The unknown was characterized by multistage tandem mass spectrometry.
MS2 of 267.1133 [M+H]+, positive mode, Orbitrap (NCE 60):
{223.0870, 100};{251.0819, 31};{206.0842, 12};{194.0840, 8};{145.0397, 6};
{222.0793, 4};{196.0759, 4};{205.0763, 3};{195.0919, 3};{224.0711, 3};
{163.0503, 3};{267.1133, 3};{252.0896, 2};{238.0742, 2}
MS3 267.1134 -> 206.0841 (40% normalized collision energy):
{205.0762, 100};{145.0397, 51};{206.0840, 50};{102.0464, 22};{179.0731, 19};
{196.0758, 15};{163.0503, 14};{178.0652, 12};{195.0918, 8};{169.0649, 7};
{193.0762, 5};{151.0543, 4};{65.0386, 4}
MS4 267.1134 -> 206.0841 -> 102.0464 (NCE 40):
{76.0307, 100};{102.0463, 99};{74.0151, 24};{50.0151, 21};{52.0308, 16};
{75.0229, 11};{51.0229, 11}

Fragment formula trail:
C16H15N2O2+ -(C2H5O2)-> C14H10N2+
FORMULA: C16H14N2O2
SMILES: COc1cc2ncc(-c3ccccc3)nc2cc1OC
